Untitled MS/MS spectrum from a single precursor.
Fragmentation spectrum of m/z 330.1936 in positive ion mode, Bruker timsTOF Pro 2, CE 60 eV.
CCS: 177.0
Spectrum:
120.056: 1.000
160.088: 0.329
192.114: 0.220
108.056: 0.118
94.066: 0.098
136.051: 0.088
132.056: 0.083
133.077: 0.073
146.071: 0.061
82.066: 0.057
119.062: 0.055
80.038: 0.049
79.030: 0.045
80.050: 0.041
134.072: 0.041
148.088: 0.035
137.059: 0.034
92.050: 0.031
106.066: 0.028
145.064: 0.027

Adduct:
[M+H]+
Formula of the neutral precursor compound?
C17H23N5O2
Functional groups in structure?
methoxy; secondary amine; aniline nitrogen; pyrrolidine; pyrimidine
Structure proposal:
COC1CC(CNCc2cc(C3CC3)no2)N(c2ccncn2)C1
